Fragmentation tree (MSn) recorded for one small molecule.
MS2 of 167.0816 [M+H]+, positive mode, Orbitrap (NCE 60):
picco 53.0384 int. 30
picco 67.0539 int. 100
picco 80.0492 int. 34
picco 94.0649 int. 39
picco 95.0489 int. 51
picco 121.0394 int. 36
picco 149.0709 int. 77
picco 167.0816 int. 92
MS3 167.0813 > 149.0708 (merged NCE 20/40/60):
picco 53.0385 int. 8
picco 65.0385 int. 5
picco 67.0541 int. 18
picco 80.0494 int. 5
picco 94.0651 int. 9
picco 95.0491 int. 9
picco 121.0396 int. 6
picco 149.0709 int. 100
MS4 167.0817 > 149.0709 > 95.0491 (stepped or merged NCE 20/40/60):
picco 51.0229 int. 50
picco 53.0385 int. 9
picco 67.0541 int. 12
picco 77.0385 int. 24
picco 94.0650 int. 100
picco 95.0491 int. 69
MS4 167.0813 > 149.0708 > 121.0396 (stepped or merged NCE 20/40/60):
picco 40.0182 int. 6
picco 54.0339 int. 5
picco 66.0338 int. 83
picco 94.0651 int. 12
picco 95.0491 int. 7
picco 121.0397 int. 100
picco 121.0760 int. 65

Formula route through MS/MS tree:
C8H11N2O2+ -(H2O)-> C8H9N2O+ -(C2H2N2)-> C6H7O+
C8H11N2O2+ -(H2O)-> C8H9N2O+ -(C2H4)-> C6H5N2O+
Question: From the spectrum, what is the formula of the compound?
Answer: C8H10N2O2
Question: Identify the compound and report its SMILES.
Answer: C(=O)(O)c1n[nH]c2c1CCCC2
Question: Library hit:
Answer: 4,5,6,7-Tetrahydro-1H-indazole-3-carboxylic acid
